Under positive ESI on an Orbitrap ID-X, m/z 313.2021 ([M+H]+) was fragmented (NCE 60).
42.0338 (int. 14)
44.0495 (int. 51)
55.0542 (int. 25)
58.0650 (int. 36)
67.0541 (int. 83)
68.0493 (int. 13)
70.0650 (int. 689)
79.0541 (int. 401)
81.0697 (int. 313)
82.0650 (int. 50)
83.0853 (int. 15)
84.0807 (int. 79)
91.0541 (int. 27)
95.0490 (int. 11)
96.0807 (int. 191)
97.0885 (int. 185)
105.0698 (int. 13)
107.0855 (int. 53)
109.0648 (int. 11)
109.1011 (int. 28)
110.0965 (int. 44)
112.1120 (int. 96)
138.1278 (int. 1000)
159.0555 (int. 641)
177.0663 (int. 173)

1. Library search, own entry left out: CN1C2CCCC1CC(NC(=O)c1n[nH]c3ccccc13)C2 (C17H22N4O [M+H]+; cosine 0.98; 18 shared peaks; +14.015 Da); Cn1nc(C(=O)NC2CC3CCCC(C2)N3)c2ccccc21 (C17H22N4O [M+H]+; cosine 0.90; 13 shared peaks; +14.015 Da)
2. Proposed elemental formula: C18H24N4O
3. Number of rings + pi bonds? 9
4. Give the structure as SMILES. CN1C2CCCC1CC(NC(=O)c1nn(C)c3ccccc13)C2
